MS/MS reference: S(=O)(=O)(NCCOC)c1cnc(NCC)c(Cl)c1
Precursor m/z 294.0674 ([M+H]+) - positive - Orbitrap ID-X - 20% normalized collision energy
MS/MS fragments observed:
155.037 = 9
171.032 = 8
218.999 = 5
262.041 = 100
294.067 = 46
